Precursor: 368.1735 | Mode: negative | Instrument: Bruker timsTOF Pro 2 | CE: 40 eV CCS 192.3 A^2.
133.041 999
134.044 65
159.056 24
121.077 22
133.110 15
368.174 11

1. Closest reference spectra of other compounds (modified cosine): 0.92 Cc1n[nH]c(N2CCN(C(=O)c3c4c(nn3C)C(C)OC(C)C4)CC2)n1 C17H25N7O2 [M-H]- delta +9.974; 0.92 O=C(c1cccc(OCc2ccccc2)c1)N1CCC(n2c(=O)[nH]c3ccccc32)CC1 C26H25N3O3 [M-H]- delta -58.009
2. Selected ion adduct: [M-H]-
3. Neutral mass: 369.1801
4. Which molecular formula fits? C19H23N5O3
5. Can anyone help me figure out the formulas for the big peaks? 133.041 C7H5N2O-
6. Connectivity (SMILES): CC1Cc2c(nn(C)c2C(=O)NCCn2c(=O)[nH]c3ccccc32)C(C)O1
